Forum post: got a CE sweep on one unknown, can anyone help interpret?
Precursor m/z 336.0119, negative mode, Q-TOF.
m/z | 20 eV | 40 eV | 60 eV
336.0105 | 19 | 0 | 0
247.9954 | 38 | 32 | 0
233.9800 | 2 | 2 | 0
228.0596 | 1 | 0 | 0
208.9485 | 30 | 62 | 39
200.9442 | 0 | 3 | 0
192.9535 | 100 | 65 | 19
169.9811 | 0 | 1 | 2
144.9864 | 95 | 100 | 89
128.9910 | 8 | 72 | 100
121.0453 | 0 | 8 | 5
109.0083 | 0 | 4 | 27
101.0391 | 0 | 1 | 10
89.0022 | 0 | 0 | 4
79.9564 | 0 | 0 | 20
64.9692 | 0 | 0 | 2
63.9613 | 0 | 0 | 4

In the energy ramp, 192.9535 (C6H3ClFO2S-) starts as the base peak and 128.9910 (C6H3ClF-) ends as it.
Adduct: [M-H]-
Fragments: 247.9954 C9H8ClFNO2S-, 192.9535 C6H3ClFO2S-, 128.9910 C6H3ClF-, 79.9564 O3S-
Formula: C12H13ClFNO5S
Smiles: CC1OCCN(S(=O)(=O)c2ccc(F)c(Cl)c2)C1C(=O)O
